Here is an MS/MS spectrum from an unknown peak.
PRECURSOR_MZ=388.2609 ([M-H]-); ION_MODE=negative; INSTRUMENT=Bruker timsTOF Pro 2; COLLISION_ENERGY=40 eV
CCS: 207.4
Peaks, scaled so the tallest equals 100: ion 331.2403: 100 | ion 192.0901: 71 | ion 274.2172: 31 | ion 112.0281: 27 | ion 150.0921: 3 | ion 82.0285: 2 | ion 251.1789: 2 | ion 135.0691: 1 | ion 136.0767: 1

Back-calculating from [M-H]-, 388.2609 + 1.0073 yields a neutral mass of 389.2682 Da.
21 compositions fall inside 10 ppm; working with C22H35N3O3 (+0.9 ppm; RDBE 7).
Proposed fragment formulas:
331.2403 C20H31N2O2-, loss of C2H3NO
192.0901 C10H12N2O2-, loss of C12H22NO
112.0281 C4H4N2O2-, loss of C18H30NO
Fragmentation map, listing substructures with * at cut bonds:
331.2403 *CN(CC1CCC(C(C)C)CC1)C(=O)c1cc(CC)c(=O)n(C)c1
112.0281 *C(=O)N(*)CC(=O)NC
Output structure O=c1c(CC)cc(C(=O)N(CC(=O)NC)CC2CCC(C(C)C)CC2)cn1C, formula C22H35N3O3.
